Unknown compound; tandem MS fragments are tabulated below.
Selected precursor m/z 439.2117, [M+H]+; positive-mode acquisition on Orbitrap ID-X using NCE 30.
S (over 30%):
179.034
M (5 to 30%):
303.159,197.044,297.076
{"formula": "C26H30O6", "class": "Flavonoids / Flavans", "smiles": "C=C(C)C(CC=C(C)C)Cc1c(O)cc(OC)c2c1OC(c1ccc(O)cc1O)CC2=O", "name": "Kurarinone", "main_genus": "Sophora"}
